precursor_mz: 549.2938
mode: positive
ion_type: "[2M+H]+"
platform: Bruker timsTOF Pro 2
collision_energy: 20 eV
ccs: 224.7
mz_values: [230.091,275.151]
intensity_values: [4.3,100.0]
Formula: C14H18N4O2
Substructure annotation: amide; benzene ring; imidazole
SMILES: Cc1nc2cc(C(=O)NCC(=O)N(C)C)ccc2n1C
